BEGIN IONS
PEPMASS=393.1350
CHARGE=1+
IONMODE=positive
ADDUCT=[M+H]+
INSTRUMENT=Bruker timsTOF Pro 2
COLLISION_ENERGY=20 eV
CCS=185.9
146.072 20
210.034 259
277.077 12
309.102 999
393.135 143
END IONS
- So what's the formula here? C16H20N6O4S
- Key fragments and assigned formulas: 309.102 C13H17N4O3S+
- What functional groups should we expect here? methoxy; sulfonamide; pyridine; pyrrolidine; pyrazole
- Structure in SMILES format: COC1CC(c2nc(C)no2)N(S(=O)(=O)c2cnc3c(c2)c(C)nn3C)C1
